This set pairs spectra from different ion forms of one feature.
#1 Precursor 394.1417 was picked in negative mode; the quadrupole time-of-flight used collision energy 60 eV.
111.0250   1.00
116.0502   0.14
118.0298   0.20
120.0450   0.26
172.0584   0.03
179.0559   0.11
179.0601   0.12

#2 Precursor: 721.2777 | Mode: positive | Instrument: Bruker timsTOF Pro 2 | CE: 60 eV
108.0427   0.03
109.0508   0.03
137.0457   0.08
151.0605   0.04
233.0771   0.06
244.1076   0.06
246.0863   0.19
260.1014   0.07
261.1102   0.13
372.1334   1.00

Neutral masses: 349.1435 from 394.1417 as [M+HCOO]-; 349.1442 from 721.2777 as [2M+Na]+.
What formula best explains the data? C17H20FN3O4. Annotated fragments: from the [2M+Na]+ precursor, 372.1334 C17H20FN3NaO4+; 244.1076 C13H14N3O2+. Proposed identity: 2-(2-fluorophenoxy)-1-[(2R,4R)-4-hydroxy-2-(3-methyl-1,2,4-oxadiazol-5-yl)pyrrolidin-1-yl]butan-1-one. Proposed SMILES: CCC(Oc1ccccc1F)C(=O)N1CC(O)CC1c1nc(C)no1.
